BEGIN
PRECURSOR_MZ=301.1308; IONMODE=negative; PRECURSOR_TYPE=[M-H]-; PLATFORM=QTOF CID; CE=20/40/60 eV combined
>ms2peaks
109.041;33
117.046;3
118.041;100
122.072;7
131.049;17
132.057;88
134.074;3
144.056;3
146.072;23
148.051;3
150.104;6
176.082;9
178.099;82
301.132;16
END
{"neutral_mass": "302.1379", "formula": "C15H18N4O3", "smiles": "O=C(NCc1ccoc1)Nc1cccnc1N1CCOCC1", "name": "3-[(furan-3-yl)methyl]-1-[2-(morpholin-4-yl)pyridin-3-yl]urea"}
